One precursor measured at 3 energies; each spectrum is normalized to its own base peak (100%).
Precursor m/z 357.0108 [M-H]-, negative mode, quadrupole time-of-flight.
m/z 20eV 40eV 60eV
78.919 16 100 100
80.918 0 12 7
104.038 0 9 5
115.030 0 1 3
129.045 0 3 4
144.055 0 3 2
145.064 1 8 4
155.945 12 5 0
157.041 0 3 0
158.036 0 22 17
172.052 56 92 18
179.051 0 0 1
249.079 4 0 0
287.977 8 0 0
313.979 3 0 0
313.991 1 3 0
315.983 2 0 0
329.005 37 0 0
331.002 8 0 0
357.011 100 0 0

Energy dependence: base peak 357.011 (C14H10BrN6O-) at low CE -> 78.919 (Br-) at high CE.
{"fragments": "155.945 C5H3BrN-, 78.919 Br-", "formula": "C14H11BrN6O", "smiles": "Cc1nnnn1-c1cccc(NC(=O)c2cncc(Br)c2)c1"}
